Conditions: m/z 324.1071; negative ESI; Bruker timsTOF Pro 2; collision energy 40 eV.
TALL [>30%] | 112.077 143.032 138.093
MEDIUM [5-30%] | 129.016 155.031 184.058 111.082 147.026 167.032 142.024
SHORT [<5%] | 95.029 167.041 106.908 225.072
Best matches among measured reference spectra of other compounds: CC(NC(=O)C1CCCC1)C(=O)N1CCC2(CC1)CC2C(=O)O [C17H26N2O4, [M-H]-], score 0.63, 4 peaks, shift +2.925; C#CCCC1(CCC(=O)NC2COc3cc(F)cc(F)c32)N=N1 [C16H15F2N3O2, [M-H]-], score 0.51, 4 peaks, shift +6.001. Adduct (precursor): [M-H]-. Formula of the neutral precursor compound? C16H17F2NO4. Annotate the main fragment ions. 155.031 C8H5F2O-; 143.032 C7H5F2O-; 138.093 C8H12NO-; 129.016 C6H3F2O-; 112.077 C6H10NO-. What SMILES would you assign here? C(=O)(NC1COc2c(F)cc(F)cc2C1)C1(C(=O)O)CCCC1.
